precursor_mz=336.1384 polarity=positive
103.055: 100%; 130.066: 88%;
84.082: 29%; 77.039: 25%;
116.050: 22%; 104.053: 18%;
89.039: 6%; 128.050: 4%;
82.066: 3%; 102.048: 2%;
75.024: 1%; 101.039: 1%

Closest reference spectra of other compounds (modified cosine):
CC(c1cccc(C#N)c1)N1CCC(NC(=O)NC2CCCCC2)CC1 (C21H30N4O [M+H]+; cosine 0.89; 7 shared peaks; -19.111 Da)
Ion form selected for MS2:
[M+H]+
MONOISOTOPIC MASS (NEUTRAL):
335.1304
Give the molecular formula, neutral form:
C16H21N3O3S
Identify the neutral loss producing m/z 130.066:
C7H14N2O3S
What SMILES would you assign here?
CS(=O)(=O)NC1CCN(C(=O)CCc2ccc(C#N)cc2)CC1
Instrument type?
Bruker timsTOF Pro 2
CE:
60 eV
CCS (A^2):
180.5
